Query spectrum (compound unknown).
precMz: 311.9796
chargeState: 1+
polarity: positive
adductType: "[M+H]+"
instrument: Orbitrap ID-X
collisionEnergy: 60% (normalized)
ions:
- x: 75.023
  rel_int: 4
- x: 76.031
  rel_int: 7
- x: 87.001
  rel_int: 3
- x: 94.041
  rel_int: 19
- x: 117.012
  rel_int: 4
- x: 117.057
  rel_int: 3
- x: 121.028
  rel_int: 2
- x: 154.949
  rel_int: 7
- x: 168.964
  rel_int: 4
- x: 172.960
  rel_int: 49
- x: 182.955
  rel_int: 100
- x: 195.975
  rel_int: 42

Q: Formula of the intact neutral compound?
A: C11H10BrN3OS
Q: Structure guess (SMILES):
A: CC(=NNC1=NC(=O)CS1)c1ccc(Br)cc1
